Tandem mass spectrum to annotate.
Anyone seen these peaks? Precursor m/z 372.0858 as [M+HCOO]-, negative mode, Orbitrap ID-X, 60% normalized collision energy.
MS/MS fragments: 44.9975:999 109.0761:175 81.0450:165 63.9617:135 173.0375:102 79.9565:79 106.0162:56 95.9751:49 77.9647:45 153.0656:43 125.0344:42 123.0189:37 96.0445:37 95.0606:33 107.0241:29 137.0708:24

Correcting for [M+HCOO]-, the parent compound comes out at 372.0858 - 44.9982 = 327.0876 Da.
Formula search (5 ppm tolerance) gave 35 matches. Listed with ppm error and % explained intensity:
C14H18FN3OS2 +0.2 ppm, 100%
C8H18ClN7O3S -1.3 ppm, 100%
C11H19F2N3O2S2 -3.3 ppm, 100%
C13H17N3O5S -4.0 ppm, 100%
Tied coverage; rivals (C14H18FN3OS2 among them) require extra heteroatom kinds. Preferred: C13H17N3O5S, -4.0 ppm, RDBE 7.
The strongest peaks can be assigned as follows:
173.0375 C6H9N2O2S-, loss of C8H9NO5
153.0656 C7H9N2O2-, loss of C7H9NO5S
109.0761 C6H9N2-, loss of C8H9NO7S
79.9565 O3S-, loss of C14H18N3O4
77.9647 NO2S-, loss of C14H18N2O5
63.9617 O2S-, loss of C14H18N3O5
44.9975 CHO2-, loss of C13H17N3O5S
Possible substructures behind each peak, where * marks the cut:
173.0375 *C1=CN(CC)S(=O)(=O)N=C1C
So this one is (3,5-DIMETHYL-4-ISOXAZOLYL)METHYL 2-ETHYL-5-METHYL-2H-1,2,6-THIADIAZINE-4-CARBOXYLATE 1,1-DIOXIDE, C13H17N3O5S, with SMILES N1=C(C)C(C(=O)OCc2c(C)noc2C)=CN(CC)S1(=O)=O.
